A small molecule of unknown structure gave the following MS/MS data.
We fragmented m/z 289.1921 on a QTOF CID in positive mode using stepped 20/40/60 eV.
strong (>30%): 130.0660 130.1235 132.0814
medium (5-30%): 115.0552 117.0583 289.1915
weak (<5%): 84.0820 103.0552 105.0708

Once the [M+H]+ adduct is accounted for, M = 289.1921 - 1.0073 = 288.1848 Da.
Formula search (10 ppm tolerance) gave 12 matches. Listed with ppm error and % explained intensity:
C14H25FN2O3 -0.3 ppm, 18%
C17H24N2O2 +3.6 ppm, 100%
C7H22F2N8O2 +5.0 ppm, 18%
C10H21FN8O +9.0 ppm, 25%
Since C17H24N2O2 explains more fragment intensity than any rival, it was chosen (+3.6 ppm, RDBE 7).
So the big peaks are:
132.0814 C9H10N+, loss of C8H15NO2
130.1235 C7H16NO+, loss of C10H9NO
130.0660 C9H8N+, loss of C8H17NO2
117.0583 C8H7N+, loss of C9H18NO2
115.0552 C9H7+, loss of C8H18N2O2
105.0708 C8H9+, loss of C9H16N2O2
84.0820 C5H10N+, loss of C12H15NO2
Record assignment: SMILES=CCOCC1CCN(C(=O)C2Cc3ccccc3CN2)C1; formula=C17H24N2O2
